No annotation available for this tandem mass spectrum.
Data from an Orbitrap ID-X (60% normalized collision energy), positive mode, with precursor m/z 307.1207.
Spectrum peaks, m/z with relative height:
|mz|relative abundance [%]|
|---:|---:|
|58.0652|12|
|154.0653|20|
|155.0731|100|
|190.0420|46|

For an [M+H]+ ion, the uncharged species has mass 307.1207 - 1.0073 = 306.1134 Da.
Searched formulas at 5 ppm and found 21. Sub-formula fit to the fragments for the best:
C16H19ClN2O2 -0.3 ppm, 100%
C15H19N2O3P +0.3 ppm, 100%
C11H16F2N4O4 -1.8 ppm, 89%
C14H15FN4O3 +2.0 ppm, 100%
C9H16ClFN8O +4.8 ppm, 100%
Product-ion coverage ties C16H19ClN2O2 with C15H19N2O3P; formula assigned as C16H19ClN2O2 (-0.3 ppm, RDBE 8).
Main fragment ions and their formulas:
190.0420 C11H9ClN+, loss of C5H11NO2
155.0731 C11H9N+, loss of C5H11ClNO2
154.0653 C11H8N+, loss of C5H12ClNO2
58.0652 C3H8N+, loss of C13H12ClNO2
Substructures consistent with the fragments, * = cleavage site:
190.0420 *Cc1cccn1-c1cccc(Cl)c1
155.0731 *Cc1cccn1-c1cccc(*)c1
154.0653 *Cc1cccn1-c1cccc(*)c1
58.0652 *CCCN*
So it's O=C(Cc1cccn1-c1cccc(Cl)c1)NCCCOC, which fits C16H19ClN2O2.
